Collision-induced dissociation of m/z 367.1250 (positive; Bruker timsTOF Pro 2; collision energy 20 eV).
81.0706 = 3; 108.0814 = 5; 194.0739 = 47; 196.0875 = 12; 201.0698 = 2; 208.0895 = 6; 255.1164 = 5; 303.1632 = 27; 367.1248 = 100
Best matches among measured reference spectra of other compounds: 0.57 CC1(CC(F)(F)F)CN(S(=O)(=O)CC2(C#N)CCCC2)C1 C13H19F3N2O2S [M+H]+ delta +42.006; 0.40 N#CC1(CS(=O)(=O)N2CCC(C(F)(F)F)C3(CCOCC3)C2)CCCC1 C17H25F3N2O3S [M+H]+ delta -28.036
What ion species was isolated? [M+H]+
Possible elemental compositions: C11H22F4N4OS2 (+1.7 ppm), C18H23ClN2O2S (+2.3 ppm), C8H24ClFN8OS2 (-2.7 ppm), C24H18N2S (-3.7 ppm); 116 CHNOPSFCl formulas within 10 ppm
Candidate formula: C18H23ClN2O2S
Assigned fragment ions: 196.0875 C11H15ClN+; 194.0739 C11H13ClN+; 108.0814 C7H10N+
What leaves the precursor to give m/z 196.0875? C7H9NO2S
Please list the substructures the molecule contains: nitrile; sulfonamide; benzene ring; piperidine; aryl chloride
SMILES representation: N#CC1(CS(=O)(=O)N2CCC(c3ccc(Cl)cc3)CC2)CCCC1
What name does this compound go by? 1-({[4-(4-chlorophenyl)piperidin-1-yl]sulfonyl}methyl)cyclopentane-1-carbonitrile
